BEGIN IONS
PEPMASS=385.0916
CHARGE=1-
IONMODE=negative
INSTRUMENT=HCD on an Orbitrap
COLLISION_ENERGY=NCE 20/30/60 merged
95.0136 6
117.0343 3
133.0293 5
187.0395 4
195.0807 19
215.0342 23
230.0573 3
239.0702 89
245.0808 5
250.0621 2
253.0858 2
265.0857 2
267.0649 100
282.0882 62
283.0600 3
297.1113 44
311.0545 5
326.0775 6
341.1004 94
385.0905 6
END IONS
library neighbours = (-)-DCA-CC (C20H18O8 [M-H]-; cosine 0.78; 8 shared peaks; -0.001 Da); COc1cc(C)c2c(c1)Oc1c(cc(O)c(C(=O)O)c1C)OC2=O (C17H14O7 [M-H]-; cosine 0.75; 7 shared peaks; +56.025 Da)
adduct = [M-H]-
formula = C20H18O8
fragments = 341.1004 C19H17O6-; 297.1113 C18H17O4-; 282.0882 C17H14O4-; 267.0649 C16H11O4-; 239.0702 C15H11O3-; 215.0342 C12H7O4-; 195.0807 C14H11O-; 95.0136 C5H3O2-
class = Benzenoids > Benzene and substituted derivatives > Biphenyls and derivatives
groups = carboxylic acid; lactone; phenol; methoxy; benzene ring
smiles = C1(=O)C=C(c2cc(OC)c(-c3ccc(O)cc3)c(O)c2OC)C(CC(=O)O)O1
